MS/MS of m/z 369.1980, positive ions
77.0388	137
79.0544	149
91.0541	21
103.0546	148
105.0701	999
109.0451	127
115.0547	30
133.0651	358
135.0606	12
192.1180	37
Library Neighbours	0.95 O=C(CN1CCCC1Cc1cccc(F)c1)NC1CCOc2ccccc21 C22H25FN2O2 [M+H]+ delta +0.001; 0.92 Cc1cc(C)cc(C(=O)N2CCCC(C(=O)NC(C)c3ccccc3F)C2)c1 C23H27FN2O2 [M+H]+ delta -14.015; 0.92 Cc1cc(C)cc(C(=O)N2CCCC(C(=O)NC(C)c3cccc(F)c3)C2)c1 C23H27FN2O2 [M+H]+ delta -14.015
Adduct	[M+H]+
Candidate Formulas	C22H25FN2O2 (+1.9 ppm), C14H29FN4O4S (+3.7 ppm), C16H30ClFN2O4 (+7.9 ppm), C18H21FN8 (+9.2 ppm); 54 CHNOPSFCl formulas within 10 ppm
Formula	C22H25FN2O2
Fragments	192.1180 C12H15FN+; 133.0651 C9H9O+; 115.0547 C9H7+; 109.0451 C7H6F+; 105.0701 C8H9+; 103.0546 C8H7+; 79.0544 C6H7+; 77.0388 C6H5+
Diagnostic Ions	109.0451 = fluorobenzyl; 91.0541 = benzyl/tropylium; 77.0388 = phenyl
Smiles	O=C(CN1CCCC1Cc1ccc(F)cc1)NC1CCOc2ccccc21
Instrument	Bruker timsTOF Pro 2
Collision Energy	60 eV
Ccs	188.9
